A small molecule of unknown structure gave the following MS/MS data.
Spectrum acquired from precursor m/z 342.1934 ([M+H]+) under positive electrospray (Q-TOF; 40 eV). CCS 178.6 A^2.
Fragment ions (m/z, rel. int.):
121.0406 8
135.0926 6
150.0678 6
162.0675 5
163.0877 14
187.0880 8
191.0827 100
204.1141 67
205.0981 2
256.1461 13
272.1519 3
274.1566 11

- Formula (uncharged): C18H23N5O2
- Structure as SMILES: CC(C)C(=O)Nc1cc(C(=O)N2CCC(n3ccnc3)CC2)ccn1
- Proper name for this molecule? N-{4-[4-(1H-imidazol-1-yl)piperidine-1-carbonyl]pyridin-2-yl}-2-methylpropanamide
